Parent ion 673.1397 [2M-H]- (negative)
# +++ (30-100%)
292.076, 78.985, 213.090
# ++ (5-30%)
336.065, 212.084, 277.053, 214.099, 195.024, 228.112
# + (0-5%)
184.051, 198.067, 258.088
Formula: C14H15N3O5S
Fragments: 292.076 C13H14N3O3S-; 214.099 C12H12N3O-; 212.084 C12H10N3O-; 78.985 CH3O2S-
Smiles: C(=O)(c1nc(S(C)(=O)=O)n2ccccc12)N1CCCC1C(=O)O
Name: (2R)-1-{3-methanesulfonylimidazo[1,5-a]pyridine-1-carbonyl}pyrrolidine-2-carboxylic acid
Instrument: Bruker timsTOF Pro 2
Collision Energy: 60 eV
Ccs: 228.9
